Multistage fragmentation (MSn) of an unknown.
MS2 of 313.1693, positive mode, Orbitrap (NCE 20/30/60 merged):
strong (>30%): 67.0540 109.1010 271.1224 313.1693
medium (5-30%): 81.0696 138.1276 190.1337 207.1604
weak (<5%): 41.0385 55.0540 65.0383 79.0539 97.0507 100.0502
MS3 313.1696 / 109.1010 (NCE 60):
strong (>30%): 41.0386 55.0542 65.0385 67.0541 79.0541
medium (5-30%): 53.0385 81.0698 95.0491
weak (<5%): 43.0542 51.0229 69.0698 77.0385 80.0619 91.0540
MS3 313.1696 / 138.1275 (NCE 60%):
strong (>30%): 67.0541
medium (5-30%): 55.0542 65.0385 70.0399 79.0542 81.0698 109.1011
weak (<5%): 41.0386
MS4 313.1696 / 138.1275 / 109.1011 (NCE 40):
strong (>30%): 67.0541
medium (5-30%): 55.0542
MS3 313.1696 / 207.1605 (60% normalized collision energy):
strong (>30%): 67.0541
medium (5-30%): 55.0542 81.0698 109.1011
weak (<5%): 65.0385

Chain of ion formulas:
C14H25N4O2S+, minus C6H12N4O2S gives C8H13+
Q: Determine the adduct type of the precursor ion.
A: [M+H]+
Q: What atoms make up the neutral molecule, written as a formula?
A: C14H24N4O2S
Q: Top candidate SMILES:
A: CC(C)n1ncnc1CNS(=O)(=O)CC12CCC(CC1)C2
